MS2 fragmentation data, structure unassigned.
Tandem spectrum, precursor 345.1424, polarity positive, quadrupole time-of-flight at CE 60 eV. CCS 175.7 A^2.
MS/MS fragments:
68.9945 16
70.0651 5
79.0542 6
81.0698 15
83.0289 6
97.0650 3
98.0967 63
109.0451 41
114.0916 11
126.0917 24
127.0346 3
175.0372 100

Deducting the [M+H]+ adduct from the precursor gives 345.1424 - 1.0073 = 344.1351 Da.
formula_candidates=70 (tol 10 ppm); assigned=C16H19F3N2O3; error=+1.0 ppm; rdbe=7
Fragment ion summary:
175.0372 C8H6F3O+, loss of C8H14N2O2
126.0917 C7H12NO+, loss of C9H8F3NO2
114.0916 C6H12NO+, loss of C10H8F3NO2
98.0967 C6H12N+, loss of C10H8F3NO3
81.0698 C6H9+, loss of C10H11F3N2O3
79.0542 C6H7+, loss of C10H13F3N2O3
68.9945 CF3+, loss of C15H20N2O3
Fragment-to-structure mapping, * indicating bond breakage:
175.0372 *Cc1ccc(OC(F)(F)F)cc1
114.0916 *C(C)CCC(*)C(N)=O
98.0967 *C1CCC(C)N(*)C1
79.0542 *c1ccc(*)cc1
Compound: CC1CCC(C(N)=O)CN1C(=O)Cc1ccc(OC(F)(F)F)cc1; Formula: C16H19F3N2O3
